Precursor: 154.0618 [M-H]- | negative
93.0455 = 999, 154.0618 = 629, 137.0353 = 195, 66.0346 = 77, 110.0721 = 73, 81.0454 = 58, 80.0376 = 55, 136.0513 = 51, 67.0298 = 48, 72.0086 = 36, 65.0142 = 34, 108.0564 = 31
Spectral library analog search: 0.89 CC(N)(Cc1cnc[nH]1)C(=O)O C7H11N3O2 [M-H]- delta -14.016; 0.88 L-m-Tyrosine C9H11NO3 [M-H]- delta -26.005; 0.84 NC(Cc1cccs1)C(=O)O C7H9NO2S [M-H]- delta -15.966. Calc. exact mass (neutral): 155.0695. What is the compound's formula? C6H9N3O2. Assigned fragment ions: 137.0353 C6H5N2O2-; 110.0721 C5H8N3-; 93.0455 C5H5N2-; 81.0454 C4H5N2-; 66.0346 C4H4N-. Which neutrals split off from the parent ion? H3N (ammonia) to 137.0353, CO2 (carbon dioxide) to 110.0721. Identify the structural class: Organic acids and derivatives > Carboxylic acids and derivatives > Amino acids, peptides, and analogues. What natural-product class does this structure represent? Amino acids and Peptides > Small peptides > Aminoacids. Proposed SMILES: NC(Cc1cnc[nH]1)C(=O)O. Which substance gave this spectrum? L-histidine. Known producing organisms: Caenorhabditis elegans, Phaseolus vulgaris, Trigonella foenum-graecum and others. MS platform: Orbitrap ID-X, MSn scans merged into one pseudo-MS2. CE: NCE 20/30/40/60 merged.
